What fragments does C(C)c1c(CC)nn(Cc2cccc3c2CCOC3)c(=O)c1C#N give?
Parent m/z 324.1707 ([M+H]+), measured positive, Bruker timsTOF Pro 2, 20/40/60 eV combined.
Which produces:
     mass    I(rel)
   91.055       260
  115.055       458
  117.071       999
  119.085        42
  129.071        94
  147.082       882
  324.171        47
CCS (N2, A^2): 177.9
